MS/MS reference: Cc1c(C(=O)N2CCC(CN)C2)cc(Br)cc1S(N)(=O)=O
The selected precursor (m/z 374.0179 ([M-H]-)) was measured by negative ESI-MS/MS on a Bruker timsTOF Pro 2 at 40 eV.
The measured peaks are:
374.016 92 C13H17BrN3O3S-
310.054 19
78.918 100 Br-
77.964 32 NO2S-
